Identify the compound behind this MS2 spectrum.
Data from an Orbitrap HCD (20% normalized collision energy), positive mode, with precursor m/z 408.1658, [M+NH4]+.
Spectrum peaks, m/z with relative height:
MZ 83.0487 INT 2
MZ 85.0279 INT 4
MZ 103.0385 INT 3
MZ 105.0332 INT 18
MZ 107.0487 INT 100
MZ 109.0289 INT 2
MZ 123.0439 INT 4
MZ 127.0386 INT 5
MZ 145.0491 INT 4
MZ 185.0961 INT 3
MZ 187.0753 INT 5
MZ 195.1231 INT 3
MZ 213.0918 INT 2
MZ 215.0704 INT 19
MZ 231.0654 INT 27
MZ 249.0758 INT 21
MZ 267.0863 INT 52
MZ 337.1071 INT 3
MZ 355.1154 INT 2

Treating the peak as [M+NH4]+ leaves a neutral of 408.1658 - 18.0338 = 390.1320 Da.
With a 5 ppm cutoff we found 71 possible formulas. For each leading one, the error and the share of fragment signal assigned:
C15H19N8O3P +0.5 ppm, 89%
C21H26O3S2 -0.9 ppm, 87%
C20H22O8 +1.3 ppm, 98%
C12H20FN8O4P -2.4 ppm, 91%
Best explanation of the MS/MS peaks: C20H22O8 (+1.3 ppm, RDBE 10).
Breaking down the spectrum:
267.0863 C13H15O6+, loss of C7H11NO2
249.0758 C13H13O5+, loss of C7H13NO3
231.0654 C13H11O4+, loss of C7H15NO4
215.0704 C13H11O3+, loss of C7H15NO5
107.0487 C7H7O+, loss of C13H19NO7
Assigned: Populin / C20H22O8 / O=C(OCC1OC(Oc2ccccc2CO)C(O)C(O)C1O)c1ccccc1
Biosynthetic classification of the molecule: Shikimates and Phenylpropanoids / Phenolic acids (C6-C1)
Genus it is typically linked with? Populus
